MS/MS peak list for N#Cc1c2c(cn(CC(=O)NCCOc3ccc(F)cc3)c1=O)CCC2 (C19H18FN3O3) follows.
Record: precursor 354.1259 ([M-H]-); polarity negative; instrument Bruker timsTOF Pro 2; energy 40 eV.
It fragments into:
peakList <- data.frame(mass = c(91.0196, 111.0253, 157.0409, 158.0486, 171.0566, 173.0717, 197.0590, 198.0667, 242.0942, 354.1273),
  i = c(0.022, 0.780, 1.000, 0.613, 0.327, 0.050, 0.027, 0.022, 0.197, 0.025),
  annotation = c(NA, "C6H4FO-", "C9H5N2O-", "C9H6N2O-", "C10H7N2O-", "C10H9N2O-", NA, "C11H8N3O-", NA, "C19H17FN3O3-"))
CCS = 181.2
